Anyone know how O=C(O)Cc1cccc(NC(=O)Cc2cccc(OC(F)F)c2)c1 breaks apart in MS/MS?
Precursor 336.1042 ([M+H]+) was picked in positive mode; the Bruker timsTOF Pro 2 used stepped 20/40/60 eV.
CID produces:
290.0989	100	C16H14F2NO2+
106.0657	26
157.0464	20	C8H7F2O+
268.0965	13	C16H14NO3+
194.0970	12	C14H12N+
242.0991	11
109.0452	10	C7H6F+
107.0496	10	C7H7O+
132.0451	9
222.0919	8	C15H12NO+
77.0390	7	C6H5+
214.1027	6	C14H13FN+
183.0651	6
184.0691	6
79.0542	5	C6H7+
179.0865	5
240.1021	5	C15H14NO2+
197.0766	5
180.0847	5
165.0716	5
